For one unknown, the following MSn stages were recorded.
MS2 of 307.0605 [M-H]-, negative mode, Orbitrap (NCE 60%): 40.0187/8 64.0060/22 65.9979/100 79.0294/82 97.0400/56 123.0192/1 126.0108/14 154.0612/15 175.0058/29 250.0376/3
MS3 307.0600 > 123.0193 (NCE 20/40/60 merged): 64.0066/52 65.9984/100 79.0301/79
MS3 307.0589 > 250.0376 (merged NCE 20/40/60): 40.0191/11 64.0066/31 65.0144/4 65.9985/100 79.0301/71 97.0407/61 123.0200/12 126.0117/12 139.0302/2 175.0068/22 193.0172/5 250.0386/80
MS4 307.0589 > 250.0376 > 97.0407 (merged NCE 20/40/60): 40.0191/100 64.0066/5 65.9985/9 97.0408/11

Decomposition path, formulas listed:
C13H12ClN4O3- -(C8H9ClN2O)-> C5H3N2O2-
C13H12ClN4O3- -(C2H3NO)-> C11H9ClN3O2- -(C7H4ClNO)-> C4H5N2O-
Elemental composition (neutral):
C13H13ClN4O3
Please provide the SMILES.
Cn1c(NC(=O)Nc2cccc(Cl)c2)cc(=O)n(C)c1=O
Which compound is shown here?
N-(3-chlorophenyl)-N'-(1,3-dimethyl-2,6-dioxo-1,2,3,6-tetrahydro-4-pyrimidinyl)urea
